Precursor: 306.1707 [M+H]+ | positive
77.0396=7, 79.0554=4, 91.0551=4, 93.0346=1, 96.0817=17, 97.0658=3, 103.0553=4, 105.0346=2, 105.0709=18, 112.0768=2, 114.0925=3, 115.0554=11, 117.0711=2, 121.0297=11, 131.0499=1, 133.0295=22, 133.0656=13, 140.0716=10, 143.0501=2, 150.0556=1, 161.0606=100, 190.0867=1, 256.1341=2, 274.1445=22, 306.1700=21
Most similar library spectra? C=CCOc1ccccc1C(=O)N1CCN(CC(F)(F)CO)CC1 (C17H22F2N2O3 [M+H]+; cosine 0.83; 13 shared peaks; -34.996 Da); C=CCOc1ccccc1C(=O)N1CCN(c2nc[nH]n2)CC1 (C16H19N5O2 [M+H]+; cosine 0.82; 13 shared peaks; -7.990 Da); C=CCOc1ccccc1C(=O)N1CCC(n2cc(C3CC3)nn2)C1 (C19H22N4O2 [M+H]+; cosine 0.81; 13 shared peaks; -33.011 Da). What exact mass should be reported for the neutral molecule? 305.1627. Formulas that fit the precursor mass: C17H23NO4 (+2.3 ppm), C11H24N5O3P (+5.7 ppm), C7H22ClF2N9 (-6.7 ppm); 18 CHNOPSFCl formulas within 10 ppm. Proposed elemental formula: C17H23NO4. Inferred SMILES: C=CCOc1ccccc1C(=O)N1CCC(CO)(OC)CC1. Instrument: Bruker timsTOF Pro 2. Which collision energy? stepped 20/40/60 eV. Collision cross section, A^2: 170.9.
